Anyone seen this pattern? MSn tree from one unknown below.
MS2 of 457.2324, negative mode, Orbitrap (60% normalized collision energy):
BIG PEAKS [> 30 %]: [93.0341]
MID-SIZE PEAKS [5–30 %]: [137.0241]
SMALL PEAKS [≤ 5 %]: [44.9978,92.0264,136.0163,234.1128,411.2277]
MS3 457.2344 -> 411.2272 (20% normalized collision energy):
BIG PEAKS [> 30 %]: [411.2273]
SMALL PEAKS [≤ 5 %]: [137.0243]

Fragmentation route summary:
C25H33N2O6- -(CH2O2)-> C24H31N2O4-
1. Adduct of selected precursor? [M+HCOO]-
2. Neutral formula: C24H32N2O4
3. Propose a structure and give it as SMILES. O=C(NC1CCC(Oc2ccc(C(=O)O)cc2)CC1)NC12CC3CC(CC(C3)C1)C2
4. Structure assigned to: trans-AUCB
